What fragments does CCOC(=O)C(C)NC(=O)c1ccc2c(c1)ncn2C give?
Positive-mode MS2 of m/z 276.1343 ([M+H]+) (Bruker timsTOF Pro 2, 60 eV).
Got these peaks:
low, ≤ 5 %: 176.0827	158.0717	175.0877	90.0342	116.0373 | mid, 5–30 %: 92.0501	159.0629	202.0981	104.0499 | high, > 30 %: 132.0685	131.0608
Collision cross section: 172.9
